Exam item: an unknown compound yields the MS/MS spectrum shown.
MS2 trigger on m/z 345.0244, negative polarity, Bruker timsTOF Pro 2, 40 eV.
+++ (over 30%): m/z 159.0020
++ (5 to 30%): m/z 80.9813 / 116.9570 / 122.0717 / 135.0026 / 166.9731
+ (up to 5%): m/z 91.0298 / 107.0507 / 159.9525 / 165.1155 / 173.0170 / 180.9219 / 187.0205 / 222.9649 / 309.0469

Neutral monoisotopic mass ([M-H]-): 345.0244 + 1.0073 = 346.0317 Da
Accurate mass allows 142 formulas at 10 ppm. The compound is C12H15ClN4O2S2 (-2.4 ppm, 7 rings plus double bonds).
Fragments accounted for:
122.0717 C6H8N3-, loss of C6H6ClNO2S2
116.9570 C4H2ClS-, loss of C8H12N4O2S
91.0298 C5H3N2-, loss of C7H11ClN2O2S2
80.9813 C4HS-, loss of C8H13ClN4O2S
Putative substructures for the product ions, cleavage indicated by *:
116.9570 *c1ccc(Cl)s1
91.0298 *CC(*)c1ncc[nH]1
80.9813 *c1ccc(*)s1
Formula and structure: C12H15ClN4O2S2; c1(Cl)ccc(S(=O)(=O)N2CCN(C)C(c3ncc[nH]3)C2)s1
